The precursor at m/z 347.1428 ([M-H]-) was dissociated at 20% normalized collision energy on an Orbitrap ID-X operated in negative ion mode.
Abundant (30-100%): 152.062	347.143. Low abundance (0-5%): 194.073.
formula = C16H18F2N6O
precursor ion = C16H17F2N6O-
smiles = Cc1nc(N2CCN(c3ncnc(C4CC4)c3F)CC2)[nH]c(=O)c1F
